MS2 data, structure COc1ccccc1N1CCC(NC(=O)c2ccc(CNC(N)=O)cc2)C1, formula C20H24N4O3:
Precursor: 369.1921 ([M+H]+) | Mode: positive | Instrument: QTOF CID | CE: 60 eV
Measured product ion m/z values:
peak_mz, abundance (%), label
132.045, 100, C8H6NO+
160.040, 62, C9H6NO2+
89.039, 39, C7H5+
104.050, 29, C7H6N+
120.045, 18, C7H6NO+
177.066, 17, C9H9N2O2+
121.052, 12, 
77.039, 12, C6H5+
